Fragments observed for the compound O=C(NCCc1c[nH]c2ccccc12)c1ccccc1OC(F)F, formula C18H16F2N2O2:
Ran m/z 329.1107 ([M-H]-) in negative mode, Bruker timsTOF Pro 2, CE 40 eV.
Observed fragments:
**small peaks (0-5%)** 159.0930
**mid-size peaks (5-30%)** 118.0302 279.1153 93.0350
**big peaks (30-100%)** 136.0405
